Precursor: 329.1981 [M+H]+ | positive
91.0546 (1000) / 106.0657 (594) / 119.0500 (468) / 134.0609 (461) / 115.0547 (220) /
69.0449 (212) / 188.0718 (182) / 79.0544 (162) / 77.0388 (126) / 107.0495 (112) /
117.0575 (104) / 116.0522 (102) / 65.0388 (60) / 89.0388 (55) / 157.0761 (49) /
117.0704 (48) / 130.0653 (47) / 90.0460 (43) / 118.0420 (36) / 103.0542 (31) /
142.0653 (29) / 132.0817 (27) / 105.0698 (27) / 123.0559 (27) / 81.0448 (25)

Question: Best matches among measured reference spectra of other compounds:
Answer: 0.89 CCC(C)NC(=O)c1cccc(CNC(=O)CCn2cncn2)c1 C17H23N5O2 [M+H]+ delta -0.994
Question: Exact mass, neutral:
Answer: 328.1899
Question: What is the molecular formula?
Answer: C18H24N4O2
Question: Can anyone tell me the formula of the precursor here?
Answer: C18H25N4O2+
Question: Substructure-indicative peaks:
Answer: 91.0546 = benzyl/tropylium; 77.0388 = phenyl
Question: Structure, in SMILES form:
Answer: CCC(C)NC(=O)c1cccc(CNC(=O)CCn2cccn2)c1
Question: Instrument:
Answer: Bruker timsTOF Pro 2
Question: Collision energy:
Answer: 60 eV
Question: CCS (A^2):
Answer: 179.0
